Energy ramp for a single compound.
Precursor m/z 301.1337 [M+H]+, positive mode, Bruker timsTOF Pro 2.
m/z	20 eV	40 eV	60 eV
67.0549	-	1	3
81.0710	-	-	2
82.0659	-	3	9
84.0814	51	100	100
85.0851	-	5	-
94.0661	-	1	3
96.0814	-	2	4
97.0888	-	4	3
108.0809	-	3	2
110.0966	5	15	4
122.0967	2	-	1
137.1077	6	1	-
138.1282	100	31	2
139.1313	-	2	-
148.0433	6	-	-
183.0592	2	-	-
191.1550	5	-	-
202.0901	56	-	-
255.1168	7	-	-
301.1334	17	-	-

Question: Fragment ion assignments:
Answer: 202.0901 C9H16NO2S+; 84.0814 C5H10N+
Question: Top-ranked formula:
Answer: C12H20N4O3S
Question: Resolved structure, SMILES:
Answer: C1CC1CS(=O)(=O)N1CCCC(n2cc(CO)nn2)C1
